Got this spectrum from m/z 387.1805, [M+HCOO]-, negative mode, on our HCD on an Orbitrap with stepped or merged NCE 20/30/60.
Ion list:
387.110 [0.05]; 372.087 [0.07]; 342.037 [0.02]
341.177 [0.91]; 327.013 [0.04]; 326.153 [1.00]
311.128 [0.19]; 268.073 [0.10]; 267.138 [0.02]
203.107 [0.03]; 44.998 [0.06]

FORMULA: C21H26O4
SMILES: CC(C)c1cc(O)c2c(c1OC)CCC1C3=C(CCC21C)C(=O)OC3
NAME: Neotriptophenolide
REPORTED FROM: Tripterygium wilfordii, Tripterygium hypoglaucum
